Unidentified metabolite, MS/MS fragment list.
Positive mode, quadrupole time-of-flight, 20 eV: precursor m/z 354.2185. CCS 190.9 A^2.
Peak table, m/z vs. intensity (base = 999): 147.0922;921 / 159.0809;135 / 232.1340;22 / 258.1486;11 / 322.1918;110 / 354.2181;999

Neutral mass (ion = [M+H]+): 354.2185 - 1.0073 = 353.2112 Da.
Even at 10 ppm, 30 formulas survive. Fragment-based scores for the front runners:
C18H28FN3O3 -0.7 ppm, 99%
C21H27N3O2 +2.5 ppm, 100%
C16H28ClN7 +5.0 ppm, 91%
C14H24FN9O +6.9 ppm, 100%
Tied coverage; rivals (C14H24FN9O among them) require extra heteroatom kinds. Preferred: C21H27N3O2, +2.5 ppm, RDBE 10.
Candidate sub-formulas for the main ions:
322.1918 C20H24N3O+, loss of methanol (CH4O)
159.0809 C11H11O+, loss of C10H17N3O
147.0922 C9H11N2+, loss of C12H17NO2
Bond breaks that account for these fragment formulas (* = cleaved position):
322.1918 *C1CC(c2nc(C)c(C)[nH]2)N(C(=O)c2ccc(C)c3c2CCC3)C1
159.0809 *C(=O)c1ccc(C)c2c1CCC2
Which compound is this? 2-[(2S,4R)-4-methoxy-1-(7-methyl-2,3-dihydro-1H-indene-4-carbonyl)pyrrolidin-2-yl]-4,5-dimethyl-1H-imidazole, C21H27N3O2, SMILES COC1CC(c2nc(C)c(C)[nH]2)N(C(=O)c2ccc(C)c3c2CCC3)C1.
